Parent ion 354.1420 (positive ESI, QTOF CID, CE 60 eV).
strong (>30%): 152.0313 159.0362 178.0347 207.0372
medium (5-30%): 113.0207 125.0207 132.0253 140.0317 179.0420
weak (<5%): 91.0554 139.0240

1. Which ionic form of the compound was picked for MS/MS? [M+H]+
2. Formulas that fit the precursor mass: C20H17F2N3O (+2.1 ppm), C17H24ClN3OS (+5.3 ppm), C16H23ClF3NO2 (-6.3 ppm), C14H22ClF2N3O3 (+8.3 ppm), C19H25ClFNS (-9.4 ppm); 65 CHNOPSFCl formulas within 10 ppm
3. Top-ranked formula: C20H17F2N3O
4. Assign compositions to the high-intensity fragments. 207.0372 C10H5F2N2O+; 179.0420 C9H5F2N2+; 178.0347 C9H4F2N2+
5. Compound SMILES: O=C(c1ccn(-c2ccc(F)cc2F)n1)N1CCC(c2ccccc2)C1
